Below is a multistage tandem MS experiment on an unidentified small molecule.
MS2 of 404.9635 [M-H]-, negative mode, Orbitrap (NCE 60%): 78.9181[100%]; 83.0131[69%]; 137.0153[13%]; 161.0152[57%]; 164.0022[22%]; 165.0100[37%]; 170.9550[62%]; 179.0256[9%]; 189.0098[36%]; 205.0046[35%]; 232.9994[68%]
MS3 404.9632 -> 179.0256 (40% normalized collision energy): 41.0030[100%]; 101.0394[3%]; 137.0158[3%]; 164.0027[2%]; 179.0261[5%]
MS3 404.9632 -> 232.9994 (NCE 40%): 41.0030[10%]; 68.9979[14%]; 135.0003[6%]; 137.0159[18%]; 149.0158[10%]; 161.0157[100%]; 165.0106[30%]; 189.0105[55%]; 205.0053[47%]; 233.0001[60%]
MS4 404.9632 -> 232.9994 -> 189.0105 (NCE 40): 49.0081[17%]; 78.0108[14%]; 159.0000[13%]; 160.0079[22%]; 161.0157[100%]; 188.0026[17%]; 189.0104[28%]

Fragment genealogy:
C17H11BrClN2O3- -(C6H8BrClO2)-> C11H3N2O-
C17H11BrClN2O3- -(C5H5BrN2)-> C12H6ClO3- -(CO2)-> C11H6ClO-
Q: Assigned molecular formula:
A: C17H12BrClN2O3
Q: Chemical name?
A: 4-acetyl-1-(5-bromo-2-pyridinyl)-5-(4-chlorophenyl)-3-hydroxy-1,5-dihydro-2H-pyrrol-2-one
Q: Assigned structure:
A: CC(=O)C1=C(O)C(=O)N(c2ccc(Br)cn2)C1c1ccc(Cl)cc1
